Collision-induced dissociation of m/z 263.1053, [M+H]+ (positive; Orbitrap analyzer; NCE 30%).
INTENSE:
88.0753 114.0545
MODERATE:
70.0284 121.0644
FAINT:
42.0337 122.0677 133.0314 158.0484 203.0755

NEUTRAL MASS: 262.0987
CANDIDATE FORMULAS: C13H14F4O (-0.2 ppm), C11H19FN2S2 (+2.5 ppm), C10H18N2O4S (-2.7 ppm); 11 CHNOPSFCl formulas within 5 ppm
FORMULA: C10H18N2O4S
FRAGMENTS: 114.0545 C5H8NO2+, 88.0753 C4H10NO+, 70.0284 C3H4NO+
SMILES: O=C(NC1CCCS(=O)(=O)C1)N1CCOCC1
